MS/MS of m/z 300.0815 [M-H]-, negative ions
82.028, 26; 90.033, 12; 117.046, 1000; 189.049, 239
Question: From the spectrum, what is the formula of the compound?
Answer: C15H15N3O2S
Question: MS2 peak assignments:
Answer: 189.049 C10H9N2S-; 117.046 C7H5N2-
Question: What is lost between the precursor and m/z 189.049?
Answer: C5H5NO2
Question: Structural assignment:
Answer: Cc1csc(-c2cccc(NC(=O)C3CCC(=O)N3)c2)n1
Question: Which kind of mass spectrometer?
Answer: Bruker timsTOF Pro 2
Question: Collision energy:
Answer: 60 eV
Question: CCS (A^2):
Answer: 188.2
